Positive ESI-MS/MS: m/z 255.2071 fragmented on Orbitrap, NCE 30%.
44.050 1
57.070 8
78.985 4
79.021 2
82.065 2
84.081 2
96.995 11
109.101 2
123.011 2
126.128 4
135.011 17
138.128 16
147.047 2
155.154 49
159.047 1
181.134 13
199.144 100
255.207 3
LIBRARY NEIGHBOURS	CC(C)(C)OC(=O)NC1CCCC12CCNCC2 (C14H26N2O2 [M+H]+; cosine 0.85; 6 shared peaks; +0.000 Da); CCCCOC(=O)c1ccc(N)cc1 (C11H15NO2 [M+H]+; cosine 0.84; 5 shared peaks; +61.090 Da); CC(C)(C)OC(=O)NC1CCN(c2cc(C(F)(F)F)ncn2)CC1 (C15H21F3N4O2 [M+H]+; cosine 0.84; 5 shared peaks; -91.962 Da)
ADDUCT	[M+H]+
FORMULA	C14H26N2O2
NEUTRAL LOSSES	C4H8 (butene) to 199.144, C5H8O2 (a Boc group, as isobutene + CO2) to 155.154
DIAGNOSTIC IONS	57.070 = butyl cation
GROUPS	secondary amine, carbamate, piperidine
SMILES	CC(C)(C)OC(=O)N1CC(CC2CCNCC2)C1
